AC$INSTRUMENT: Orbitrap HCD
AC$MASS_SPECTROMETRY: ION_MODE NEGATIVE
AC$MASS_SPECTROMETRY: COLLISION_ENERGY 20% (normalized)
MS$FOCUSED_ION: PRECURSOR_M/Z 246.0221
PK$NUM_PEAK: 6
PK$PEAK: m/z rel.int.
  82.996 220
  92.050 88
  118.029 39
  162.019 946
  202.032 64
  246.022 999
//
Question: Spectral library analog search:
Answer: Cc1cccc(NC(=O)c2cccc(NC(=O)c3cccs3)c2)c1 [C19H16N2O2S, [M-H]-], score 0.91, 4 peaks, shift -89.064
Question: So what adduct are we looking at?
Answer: [M-H]-
Question: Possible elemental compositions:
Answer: C7H10ClN5OS (-0.3 ppm), C6H10N5O2PS (+0.4 ppm), C12H9NO3S (-3.8 ppm), C10H3F2N5O (-4.8 ppm); 11 CHNOPSFCl formulas within 5 ppm
Question: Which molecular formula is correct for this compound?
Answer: C12H9NO3S
Question: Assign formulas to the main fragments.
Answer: 202.032 C11H8NOS-, 162.019 C8H4NO3-, 118.029 C7H4NO-, 92.050 C6H6N-, 82.996 C4H3S-
Question: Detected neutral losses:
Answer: CO2 (carbon dioxide) to 202.032
Question: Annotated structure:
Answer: O=C(O)c1ccc(NC(=O)c2cccs2)cc1
